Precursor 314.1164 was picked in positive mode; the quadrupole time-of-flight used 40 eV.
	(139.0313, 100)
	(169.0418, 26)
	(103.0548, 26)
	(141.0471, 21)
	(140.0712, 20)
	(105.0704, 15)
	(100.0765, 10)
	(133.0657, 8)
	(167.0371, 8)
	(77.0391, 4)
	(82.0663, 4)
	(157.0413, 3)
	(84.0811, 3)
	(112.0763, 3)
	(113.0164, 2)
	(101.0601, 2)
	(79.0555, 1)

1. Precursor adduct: [M+H]+
2. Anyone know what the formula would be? C15H20ClNO4
3. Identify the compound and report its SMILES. Cc1cc(OCC(=O)NC(C)CCC(=O)O)cc(C)c1Cl
4. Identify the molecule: 4-[2-(4-chloro-3,5-dimethylphenoxy)acetamido]pentanoic acid
